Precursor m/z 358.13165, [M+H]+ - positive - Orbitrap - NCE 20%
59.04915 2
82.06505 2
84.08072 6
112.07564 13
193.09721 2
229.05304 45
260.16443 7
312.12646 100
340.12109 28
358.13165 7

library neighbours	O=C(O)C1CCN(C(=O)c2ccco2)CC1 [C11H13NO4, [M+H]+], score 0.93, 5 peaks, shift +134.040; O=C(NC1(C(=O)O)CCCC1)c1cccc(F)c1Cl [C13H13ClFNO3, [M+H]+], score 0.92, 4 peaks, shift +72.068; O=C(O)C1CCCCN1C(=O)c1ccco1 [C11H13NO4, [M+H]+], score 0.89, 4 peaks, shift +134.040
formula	C16H23NO6S
fragments	340.12109 C16H22NO5S+, 312.12646 C15H22NO4S+, 229.05304 C10H13O4S+
neutral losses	H2O (water) to 340.12109; CH2O2 (formic acid (or H2O + CO)) to 312.12646
rdbe	6
groups	carboxylic acid, methoxy, sulfonamide, benzene ring, piperidine
smiles	COCCOc1ccc(S(=O)(=O)N2CCCC(C(=O)O)C2)cc1C
